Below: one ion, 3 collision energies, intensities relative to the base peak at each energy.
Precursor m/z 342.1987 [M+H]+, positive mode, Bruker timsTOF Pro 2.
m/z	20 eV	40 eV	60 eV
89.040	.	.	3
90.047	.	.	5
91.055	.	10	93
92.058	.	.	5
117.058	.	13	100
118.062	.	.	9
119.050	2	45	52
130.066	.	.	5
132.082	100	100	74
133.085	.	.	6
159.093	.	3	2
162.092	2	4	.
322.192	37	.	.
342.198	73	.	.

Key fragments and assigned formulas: 322.192 C20H24N3O+; 119.050 C8H7O+. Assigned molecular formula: C20H24FN3O. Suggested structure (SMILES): CN(C)C(=O)c1cccc(CN2CCC(F)(c3ccccn3)CC2)c1.
